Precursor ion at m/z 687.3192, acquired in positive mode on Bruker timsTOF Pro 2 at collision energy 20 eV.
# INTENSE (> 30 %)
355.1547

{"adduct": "[2M+Na]+", "formula": "C17H21FN4O2", "precursor_ion": "C34H42F2N8NaO4+"}
